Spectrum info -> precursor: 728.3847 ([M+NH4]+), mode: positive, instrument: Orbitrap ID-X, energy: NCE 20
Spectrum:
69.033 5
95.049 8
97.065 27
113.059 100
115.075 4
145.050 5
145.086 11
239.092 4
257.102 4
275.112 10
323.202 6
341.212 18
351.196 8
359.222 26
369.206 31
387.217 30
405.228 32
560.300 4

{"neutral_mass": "710.3514", "precursor_ion": "C36H58NO14+", "fragments": "405.228 C23H33O6+; 387.217 C23H31O5+; 369.206 C23H29O4+; 359.222 C22H31O4+; 341.212 C22H29O3+; 145.086 C7H13O3+; 113.059 C6H9O2+; 97.065 C6H9O+", "formula": "C36H54O14", "rdbe": "10", "class": "Lipids and lipid-like molecules > Steroids and steroid derivatives > Steroid lactones", "np_class": "Terpenoids / Steroids", "groups": "lactone; aldehyde; alcohol; methoxy; glycoside; steroid-type tetracycle", "smiles": "COC1CC(OC2CCC3(C=O)C4CCC5(C)C(C6=CC(=O)OC6)CCC5(O)C4CCC3(O)C2)OC(C)C1OC1OC(CO)C(O)C(O)C1O", "name": "Strophanthin K"}
